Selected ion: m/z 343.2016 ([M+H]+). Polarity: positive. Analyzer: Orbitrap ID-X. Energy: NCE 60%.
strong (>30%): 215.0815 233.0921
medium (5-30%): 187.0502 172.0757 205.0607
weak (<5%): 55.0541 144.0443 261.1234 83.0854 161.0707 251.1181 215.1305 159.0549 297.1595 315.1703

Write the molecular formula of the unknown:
C20H26N2O3
Which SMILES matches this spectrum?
CCOC(=O)c1cnc2ccc(OCC)cc2c1NC1CCCCC1
